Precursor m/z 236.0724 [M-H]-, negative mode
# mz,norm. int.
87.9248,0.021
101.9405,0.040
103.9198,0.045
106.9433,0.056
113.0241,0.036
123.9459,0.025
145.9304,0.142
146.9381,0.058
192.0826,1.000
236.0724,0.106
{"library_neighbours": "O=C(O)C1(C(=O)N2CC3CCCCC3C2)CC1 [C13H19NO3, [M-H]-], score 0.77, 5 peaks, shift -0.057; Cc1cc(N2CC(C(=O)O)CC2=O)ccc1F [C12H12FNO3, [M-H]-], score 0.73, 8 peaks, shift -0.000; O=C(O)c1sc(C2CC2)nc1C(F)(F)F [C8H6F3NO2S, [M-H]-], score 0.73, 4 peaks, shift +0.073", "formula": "C12H12FNO3", "fragments": "192.0826 C11H11FNO-; 113.0241 C5H5O3-", "smiles": "O=C(O)C1CCC(=O)N(c2cccc(F)c2)C1", "instrument": "Orbitrap ID-X", "collision_energy": "NCE 20%"}
